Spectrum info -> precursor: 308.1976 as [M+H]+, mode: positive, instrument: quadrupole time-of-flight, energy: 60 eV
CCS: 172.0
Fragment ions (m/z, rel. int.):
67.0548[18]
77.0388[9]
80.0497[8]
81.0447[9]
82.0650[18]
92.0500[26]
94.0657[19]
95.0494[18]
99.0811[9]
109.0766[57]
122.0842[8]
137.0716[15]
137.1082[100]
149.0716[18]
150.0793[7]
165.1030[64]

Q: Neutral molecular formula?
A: C16H25N3O3
Q: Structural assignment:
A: CCc1n[nH]c(=O)c(CNC(=O)C2CCCOC2C)c1CC
Q: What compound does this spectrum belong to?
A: N-[(5,6-diethyl-3-oxo-2,3-dihydropyridazin-4-yl)methyl]-2-methyloxane-3-carboxamide
